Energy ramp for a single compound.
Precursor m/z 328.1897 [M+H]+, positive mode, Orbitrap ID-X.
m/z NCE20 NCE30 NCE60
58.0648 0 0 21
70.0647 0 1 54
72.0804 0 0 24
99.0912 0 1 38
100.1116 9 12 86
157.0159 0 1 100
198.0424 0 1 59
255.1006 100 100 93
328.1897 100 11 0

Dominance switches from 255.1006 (C11H16ClN4O+) to 157.0159 (C6H6ClN2O+) across the collision energy range.
{"fragments": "255.1006 C11H16ClN4O+; 198.0424 C8H9ClN3O+; 157.0159 C6H6ClN2O+; 100.1116 C6H14N+; 99.0912 C5H11N2+; 72.0804 C4H10N+; 70.0647 C4H8N+; 58.0648 C3H8N+", "formula": "C15H26ClN5O", "smiles": "C1CN(c2cnn(CCN(CC)CC)c(=O)c2Cl)CCN1C", "name": "4-chloro-2-[2-(diethylamino)ethyl]-5-(4-methyl-1-piperazinyl)-3(2H)-pyridazinone"}
